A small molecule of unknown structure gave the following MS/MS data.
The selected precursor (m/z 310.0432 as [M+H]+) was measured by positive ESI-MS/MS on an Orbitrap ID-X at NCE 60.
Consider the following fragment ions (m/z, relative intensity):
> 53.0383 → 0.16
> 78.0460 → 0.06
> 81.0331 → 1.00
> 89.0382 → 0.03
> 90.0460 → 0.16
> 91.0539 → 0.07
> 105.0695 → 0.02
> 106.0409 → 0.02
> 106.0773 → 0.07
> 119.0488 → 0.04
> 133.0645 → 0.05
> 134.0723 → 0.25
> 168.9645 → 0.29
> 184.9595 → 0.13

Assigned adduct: [M+H]+. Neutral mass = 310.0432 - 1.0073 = 309.0359 Da.
The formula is C14H16BrNO2 (-1.7 ppm, RDBE 7).
My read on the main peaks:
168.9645 C7H6Br+, loss of C7H11NO2
134.0723 C9H10O+, loss of C5H7BrNO
90.0460 C7H6+, loss of C7H11BrNO2
81.0331 C5H5O+, loss of C9H12BrNO
53.0383 C4H5+, loss of C10H12BrNO2
The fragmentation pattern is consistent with c1(CNCc2ccco2)cc(Br)ccc1OCC, formula C14H16BrNO2.
